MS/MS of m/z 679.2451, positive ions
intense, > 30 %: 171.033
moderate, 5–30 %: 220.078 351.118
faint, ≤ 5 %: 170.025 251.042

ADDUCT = [2M+Na]+
FORMULA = C15H24N2O2S2
FRAGMENTS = 170.025 C5H9NNaO2S+
SMILES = CCCNC(=O)CS(=O)Cc1csc(C2CCCCC2)n1
INSTRUMENT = Bruker timsTOF Pro 2
COLLISION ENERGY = 60 eV
CCS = 271.7
